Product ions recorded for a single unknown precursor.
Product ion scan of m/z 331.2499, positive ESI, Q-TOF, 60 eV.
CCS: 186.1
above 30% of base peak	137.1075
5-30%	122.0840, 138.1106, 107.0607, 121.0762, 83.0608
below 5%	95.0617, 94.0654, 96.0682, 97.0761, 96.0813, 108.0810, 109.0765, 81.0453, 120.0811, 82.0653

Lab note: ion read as [M+H]+, so M = 331.2499 - 1.0073 = 330.2426 Da.
Taking C19H30N4O from the 10 candidates at 10 ppm (+2.0 ppm error, RDBE 7).
Can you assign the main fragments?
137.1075 C8H13N2+, loss of C11H18N2O
122.0840 C7H10N2+, loss of C12H21N2O
121.0762 C7H9N2+, loss of C12H22N2O
107.0607 C6H7N2+, loss of C13H24N2O
83.0608 C4H7N2+, loss of C15H24N2O
Proposed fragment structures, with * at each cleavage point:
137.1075 *C(c1nccn1C)C(*)(C)C
83.0608 *c1nccn1C
The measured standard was N-[2-(cyclopent-1-en-1-yl)-2-methylpropyl]-3,3-dimethyl-2-(1-methyl-1H-imidazol-2-yl)azetidine-1-carboxamide (C19H30N4O), SMILES C(C)(C)(CNC(=O)N1CC(C)(C)C1c1nccn1C)C1=CCCC1.
